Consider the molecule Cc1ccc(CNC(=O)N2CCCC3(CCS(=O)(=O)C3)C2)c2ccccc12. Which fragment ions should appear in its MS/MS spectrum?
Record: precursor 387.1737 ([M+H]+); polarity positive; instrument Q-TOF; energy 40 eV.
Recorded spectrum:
over 30%:
216.070 [C9H14NO3S+],155.086 [C12H11+]
5 to 30%:
151.100 [C9H13NO+],107.087 [C8H11+]
up to 5%:
150.092 [C9H12NO+],152.107 [C9H14NO+],180.048,155.053 [C8H11OS+],153.070 [C12H9+]
